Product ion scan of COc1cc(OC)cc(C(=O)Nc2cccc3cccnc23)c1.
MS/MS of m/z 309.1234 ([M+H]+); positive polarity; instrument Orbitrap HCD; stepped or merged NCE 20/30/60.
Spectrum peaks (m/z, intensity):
95.0488 = 6 C6H7O+, 122.0359 = 27 C7H6O2+, 125.0593 = 8 C7H9O2+, 155.0700 = 32, 165.0545 = 100 C9H9O3+, 291.1134 = 15 C18H15N2O2+, 309.1242 = 23 C18H17N2O3+
